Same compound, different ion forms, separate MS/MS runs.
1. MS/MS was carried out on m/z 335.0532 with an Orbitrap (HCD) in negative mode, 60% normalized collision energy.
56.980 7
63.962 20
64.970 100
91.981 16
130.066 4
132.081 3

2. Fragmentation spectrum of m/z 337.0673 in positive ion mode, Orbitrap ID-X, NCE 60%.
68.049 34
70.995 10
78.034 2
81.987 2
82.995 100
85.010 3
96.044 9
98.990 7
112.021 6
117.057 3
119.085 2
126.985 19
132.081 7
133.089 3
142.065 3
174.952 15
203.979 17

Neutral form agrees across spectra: 336.0605 from 335.0532 as [M-H]-, 336.0600 from 337.0673 as [M+H]+.
Give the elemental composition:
C15H16N2O3S2
Exercise: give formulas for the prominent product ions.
from the [M+H]+ precursor, 203.979 C6H6NO3S2+, 174.952 C5H3O3S2+, 132.081 C9H10N+, 112.021 C5H6NS+, 82.995 C4H3S+
What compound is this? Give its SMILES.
O=S(=O)(NC)c1csc(C(=O)N2CCc3cccc(C)c32)c1
